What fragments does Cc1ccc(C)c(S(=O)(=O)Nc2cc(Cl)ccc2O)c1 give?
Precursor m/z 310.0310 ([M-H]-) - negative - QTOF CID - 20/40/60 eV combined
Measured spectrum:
{169.033 : 100%, 105.071 : 12%, 310.032 : 9%, 63.963 : 5%}
